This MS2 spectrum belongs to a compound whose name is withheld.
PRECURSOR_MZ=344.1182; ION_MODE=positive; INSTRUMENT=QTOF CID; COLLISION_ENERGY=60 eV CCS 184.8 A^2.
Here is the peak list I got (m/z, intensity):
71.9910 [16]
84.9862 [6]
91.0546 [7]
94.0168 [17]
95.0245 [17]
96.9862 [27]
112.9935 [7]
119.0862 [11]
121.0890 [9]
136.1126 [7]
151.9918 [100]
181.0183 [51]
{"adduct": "[M+H]+", "formula": "C16H17N5O2S", "groups": "amide, aniline nitrogen, benzene ring", "smiles": "Cc1cc(C)c(NC(=O)CNc2nnc(-c3ccon3)s2)c(C)c1", "name": "2-{[5-(1,2-oxazol-3-yl)-1,3,4-thiadiazol-2-yl]amino}-N-(2,4,6-trimethylphenyl)acetamide"}
